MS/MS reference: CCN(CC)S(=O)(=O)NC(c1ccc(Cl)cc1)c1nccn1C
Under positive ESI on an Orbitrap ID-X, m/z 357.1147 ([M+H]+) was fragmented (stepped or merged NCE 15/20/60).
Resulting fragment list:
-----
74.096[8%]
83.060[3%]
138.011[2%]
155.060[4%]
170.084[100%]
205.053[33%]
284.026[52%]
357.115[3%]
-----
